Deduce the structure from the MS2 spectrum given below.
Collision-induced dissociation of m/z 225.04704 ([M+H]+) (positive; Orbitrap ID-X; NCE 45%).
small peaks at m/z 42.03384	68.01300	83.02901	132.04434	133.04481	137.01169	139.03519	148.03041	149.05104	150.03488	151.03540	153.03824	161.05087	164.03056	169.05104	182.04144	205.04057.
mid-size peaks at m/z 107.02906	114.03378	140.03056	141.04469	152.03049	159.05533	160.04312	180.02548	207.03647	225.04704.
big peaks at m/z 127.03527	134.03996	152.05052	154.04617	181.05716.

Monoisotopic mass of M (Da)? 224.0397
Can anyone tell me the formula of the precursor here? C10H7F2N2O2+
Annotate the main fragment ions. 207.03647 C10H5F2N2O+; 181.05716 C9H7F2N2+; 160.04312 C9H5FN2+; 159.05533 C9H7N2O+; 141.04469 C9H5N2+
Which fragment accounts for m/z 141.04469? C9H5N2+
In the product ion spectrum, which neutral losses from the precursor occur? H2O (water) to 207.03647; CO2 (carbon dioxide) to 181.05716
Which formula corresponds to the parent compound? C10H6F2N2O2
Annotated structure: O=C(O)c1cn[nH]c1-c1c(F)cccc1F
Compound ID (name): 3-(2,6-difluorophenyl)-1H-pyrazole-4-carboxylic acid
